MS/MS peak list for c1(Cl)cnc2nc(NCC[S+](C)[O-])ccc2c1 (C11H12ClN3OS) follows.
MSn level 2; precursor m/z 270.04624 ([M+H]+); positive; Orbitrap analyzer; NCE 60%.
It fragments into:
m/e = 138.01017 144.06790 152.01323 153.02109 163.00541 164.01326 165.02111 178.01647 179.02380 179.03689 180.03213 181.01611 189.02126 192.03201 204.03216 206.04785
norm. int. = 5 7 14 15 39 8 10 13 23 70 39 42 5 6 42 100
label = - - - - [C8H4ClN2+] - [C8H6ClN2+] [C8H5ClN3+] - - [C8H7ClN3+] - [C10H6ClN2+] [C9H7ClN3+] [C10H7ClN3+] [C10H9ClN3+]
